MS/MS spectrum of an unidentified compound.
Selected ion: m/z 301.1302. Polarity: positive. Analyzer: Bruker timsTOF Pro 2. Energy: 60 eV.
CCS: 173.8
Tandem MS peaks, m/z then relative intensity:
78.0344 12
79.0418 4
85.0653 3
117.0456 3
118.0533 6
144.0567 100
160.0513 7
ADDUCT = [M+H]+
FORMULA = C15H16N4O3
SMILES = COC1(c2nc(-c3cnc4ccccn34)no2)CCOCC1
